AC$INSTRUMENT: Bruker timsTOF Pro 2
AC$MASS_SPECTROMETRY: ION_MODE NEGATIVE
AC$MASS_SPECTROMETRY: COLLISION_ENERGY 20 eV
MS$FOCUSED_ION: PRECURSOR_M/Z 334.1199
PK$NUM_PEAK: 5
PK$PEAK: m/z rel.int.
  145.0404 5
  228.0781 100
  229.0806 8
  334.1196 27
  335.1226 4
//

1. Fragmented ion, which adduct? [M-H]-
2. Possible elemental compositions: C19H17N3O3 (+0.6 ppm), C19H20ClF2N (+5.8 ppm), C13H25ClF3NOS (-7.7 ppm), C14H23FNO5P (-7.8 ppm), C11H18FN5O6 (+9.1 ppm); 61 CHNOPSFCl formulas within 10 ppm
3. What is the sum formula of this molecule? C19H17N3O3
4. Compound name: 4-(3-methyl-2,3,4,5-tetrahydro-1,4-benzoxazepine-4-carbonyl)-1,2-dihydrophthalazin-1-one
5. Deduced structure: CC1COc2ccccc2CN1C(=O)c1n[nH]c(=O)c2ccccc12
